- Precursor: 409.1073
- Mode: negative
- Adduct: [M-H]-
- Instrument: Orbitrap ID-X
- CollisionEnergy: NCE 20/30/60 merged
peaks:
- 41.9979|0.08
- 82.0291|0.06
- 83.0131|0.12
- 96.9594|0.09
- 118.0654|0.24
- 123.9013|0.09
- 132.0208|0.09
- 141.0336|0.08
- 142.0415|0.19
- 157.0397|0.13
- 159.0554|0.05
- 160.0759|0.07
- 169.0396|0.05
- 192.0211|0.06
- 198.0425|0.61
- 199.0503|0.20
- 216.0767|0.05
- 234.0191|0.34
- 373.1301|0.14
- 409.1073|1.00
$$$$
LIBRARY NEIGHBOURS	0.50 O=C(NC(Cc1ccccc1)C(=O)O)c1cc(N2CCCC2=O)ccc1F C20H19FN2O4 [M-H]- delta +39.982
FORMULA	C21H19ClN4O3
DIAGNOSTIC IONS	41.9979 = cyanate
SMILES	CC(=O)Nc1cccc(C(C)=NNC(=O)c2c(-c3ccccc3Cl)noc2C)c1
